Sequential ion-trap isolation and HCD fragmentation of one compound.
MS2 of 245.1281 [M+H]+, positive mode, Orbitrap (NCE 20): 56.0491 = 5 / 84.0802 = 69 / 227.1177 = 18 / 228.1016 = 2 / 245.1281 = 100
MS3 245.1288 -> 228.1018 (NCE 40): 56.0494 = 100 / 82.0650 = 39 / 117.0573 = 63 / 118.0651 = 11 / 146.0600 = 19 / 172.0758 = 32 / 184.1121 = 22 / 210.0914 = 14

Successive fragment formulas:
C14H17N2O2+ -(H3N)-> C14H14NO2+
Question: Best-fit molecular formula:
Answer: C14H16N2O2
Question: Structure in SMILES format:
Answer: [nH]1cc(C2CCNCC2)c2cc(C(=O)O)ccc12
Question: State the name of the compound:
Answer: 3-(piperidin-4-yl)-1H-indole-5-carboxylic acid
